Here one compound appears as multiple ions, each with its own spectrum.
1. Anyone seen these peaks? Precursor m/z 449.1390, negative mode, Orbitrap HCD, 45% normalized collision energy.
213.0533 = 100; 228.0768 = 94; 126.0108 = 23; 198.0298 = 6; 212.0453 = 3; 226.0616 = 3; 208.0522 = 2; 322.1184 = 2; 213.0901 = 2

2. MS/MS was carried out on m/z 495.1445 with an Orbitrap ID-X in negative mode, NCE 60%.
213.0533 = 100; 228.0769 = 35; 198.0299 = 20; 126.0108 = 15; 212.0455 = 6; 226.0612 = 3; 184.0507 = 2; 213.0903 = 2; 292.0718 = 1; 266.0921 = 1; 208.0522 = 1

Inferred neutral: 450.1463 from 449.1390 as [M-H]-; 450.1463 from 495.1445 as [M+HCOO]-
FORMULA	C24H23ClN4O3
FRAGMENTS	from the [M+HCOO]- precursor, 228.0769 C12H10N3O2-; 212.0455 C11H6N3O2-
NAME	N-(3-CHLOROPHENYL)-1-(3-CYANO-6,7-DIMETHOXYQUINOLIN-4-YL)PIPERIDINE-4-CARBOXAMIDE
SMILES	COc1cc2ncc(C#N)c(N3CCC(C(=O)Nc4cccc(Cl)c4)CC3)c2cc1OC
